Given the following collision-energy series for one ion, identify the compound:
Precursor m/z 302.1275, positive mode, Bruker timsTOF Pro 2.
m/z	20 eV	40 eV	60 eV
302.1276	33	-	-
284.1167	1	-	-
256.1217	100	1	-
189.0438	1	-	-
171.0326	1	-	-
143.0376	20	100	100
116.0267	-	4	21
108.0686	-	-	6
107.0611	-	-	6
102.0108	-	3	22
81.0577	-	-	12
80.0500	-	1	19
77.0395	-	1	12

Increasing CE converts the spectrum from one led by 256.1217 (C12H19ClN3O+) to one led by 143.0376 (C6H8ClN2+).
Q: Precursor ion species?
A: [M+H]+
Q: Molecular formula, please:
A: C13H20ClN3O3
Q: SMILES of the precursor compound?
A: Cc1nn(CC(=O)NC(CC(C)C)C(=O)O)c(C)c1Cl
